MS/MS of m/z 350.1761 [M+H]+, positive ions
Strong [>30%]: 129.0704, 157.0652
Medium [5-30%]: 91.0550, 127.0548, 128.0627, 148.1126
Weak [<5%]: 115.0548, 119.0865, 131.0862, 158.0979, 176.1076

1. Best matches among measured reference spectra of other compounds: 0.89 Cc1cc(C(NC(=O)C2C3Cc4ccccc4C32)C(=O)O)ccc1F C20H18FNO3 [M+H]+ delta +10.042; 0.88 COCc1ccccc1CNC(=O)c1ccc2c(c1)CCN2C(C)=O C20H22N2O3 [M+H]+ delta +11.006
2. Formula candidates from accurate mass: C22H23NO3 (+2.9 ppm), C13H26F3NO6 (-6.9 ppm), C20H22F3NO (+10.0 ppm); 45 CHNOPSFCl formulas within 10 ppm
3. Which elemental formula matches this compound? C22H23NO3
4. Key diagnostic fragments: 91.0550 = benzyl/tropylium
5. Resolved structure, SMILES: CCC(CNC(=O)C1C2Cc3ccccc3C21)(C(=O)O)c1ccccc1
6. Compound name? 2-[({1H,1aH,6H,6aH-cyclopropa[a]inden-1-yl}formamido)methyl]-2-phenylbutanoic acid
7. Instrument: Bruker timsTOF Pro 2
8. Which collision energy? 40 eV
9. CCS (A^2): 184.3
